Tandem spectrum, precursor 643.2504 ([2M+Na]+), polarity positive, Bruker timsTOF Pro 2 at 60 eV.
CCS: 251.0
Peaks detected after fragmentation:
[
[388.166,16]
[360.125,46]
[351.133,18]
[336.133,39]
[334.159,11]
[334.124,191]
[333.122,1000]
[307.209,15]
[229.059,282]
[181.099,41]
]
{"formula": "C18H18N2O3", "groups": "ester; amide; methoxy; benzene ring; pyridine", "smiles": "O=C(NC1CCC1c1ccccc1)c1ccc(C(=O)OC)nc1"}
